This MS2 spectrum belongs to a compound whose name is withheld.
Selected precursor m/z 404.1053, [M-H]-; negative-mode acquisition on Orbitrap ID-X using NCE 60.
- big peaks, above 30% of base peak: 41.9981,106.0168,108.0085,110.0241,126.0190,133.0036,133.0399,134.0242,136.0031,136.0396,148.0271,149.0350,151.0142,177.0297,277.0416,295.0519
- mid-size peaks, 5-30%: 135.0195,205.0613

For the [M-H]- case the neutral comes to 404.1053 + 1.0073 = 405.1126 Da.
formula_candidates=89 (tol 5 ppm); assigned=C19H17F2N3O5; error=-2.6 ppm; rdbe=12
Taking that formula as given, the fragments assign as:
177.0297 C8H5N2O3-, loss of C11H11F2NO2
136.0396 C7H6NO2-, loss of C12H10F2N2O3
133.0036 C6HN2O2-, loss of C13H15F2NO3
110.0241 C5H4NO2-, loss of C14H12F2N2O3
41.9981 CNO-, loss of C18H16F2N2O4; cyanate
Portions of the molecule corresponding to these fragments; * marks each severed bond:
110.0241 *C(=O)N1C(C)COC1*
Which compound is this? Cabotegravir, C19H17F2N3O5, SMILES CC1COC2Cn3cc(C(=O)NCc4ccc(F)cc4F)c(=O)c(O)c3C(=O)N12.
Can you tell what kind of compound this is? Pyridines and derivatives / Pyridinecarboxylic acids and derivatives
